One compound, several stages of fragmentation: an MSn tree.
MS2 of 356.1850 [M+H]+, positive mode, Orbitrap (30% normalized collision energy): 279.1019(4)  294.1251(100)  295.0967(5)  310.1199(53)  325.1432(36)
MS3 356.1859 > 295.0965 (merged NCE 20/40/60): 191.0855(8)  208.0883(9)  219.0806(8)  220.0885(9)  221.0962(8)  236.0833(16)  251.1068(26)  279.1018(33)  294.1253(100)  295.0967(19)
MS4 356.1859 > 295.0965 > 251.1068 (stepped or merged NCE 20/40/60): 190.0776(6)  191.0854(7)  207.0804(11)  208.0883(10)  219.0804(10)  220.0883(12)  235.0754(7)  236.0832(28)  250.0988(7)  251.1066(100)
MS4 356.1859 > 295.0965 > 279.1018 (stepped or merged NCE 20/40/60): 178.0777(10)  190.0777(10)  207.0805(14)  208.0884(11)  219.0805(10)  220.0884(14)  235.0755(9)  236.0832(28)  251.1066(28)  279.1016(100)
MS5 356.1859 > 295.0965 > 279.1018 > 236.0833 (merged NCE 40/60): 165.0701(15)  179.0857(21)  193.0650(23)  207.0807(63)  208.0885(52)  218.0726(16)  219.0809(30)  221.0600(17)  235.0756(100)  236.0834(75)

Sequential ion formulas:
C21H26NO4+ -(C3H11N)-> C18H15O4+ -(CO2)-> C17H15O2+
C21H26NO4+ -(C3H11N)-> C18H15O4+ -(O)-> C18H15O3+ -(C2H3O)-> C16H12O2+
Suggest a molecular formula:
C21H25NO4
Top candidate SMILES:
COc1cc2c(cc1OC)-c1c(OC)c(OC)cc3c1C(C2)N(C)CC3
Known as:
Glaucine
Occurs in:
Glaucium flavum, Berberis integerrima, among others
